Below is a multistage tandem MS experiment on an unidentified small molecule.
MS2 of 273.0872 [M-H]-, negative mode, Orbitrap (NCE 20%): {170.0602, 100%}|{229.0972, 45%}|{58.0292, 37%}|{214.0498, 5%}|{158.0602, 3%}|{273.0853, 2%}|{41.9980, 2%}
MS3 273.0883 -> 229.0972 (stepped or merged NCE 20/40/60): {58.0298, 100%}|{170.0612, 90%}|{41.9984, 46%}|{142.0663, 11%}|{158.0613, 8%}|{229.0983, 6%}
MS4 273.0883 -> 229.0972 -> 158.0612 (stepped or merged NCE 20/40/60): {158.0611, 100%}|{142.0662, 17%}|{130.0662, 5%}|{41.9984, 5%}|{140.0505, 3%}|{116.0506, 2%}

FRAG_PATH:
C14H13N2O4- -(CO2)-> C13H13N2O2- -(C3H5NO)-> C10H8NO-
{"formula": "C14H14N2O4", "smiles": "CC(=O)NC(Cc1cc(=O)[nH]c2ccccc12)C(=O)O"}
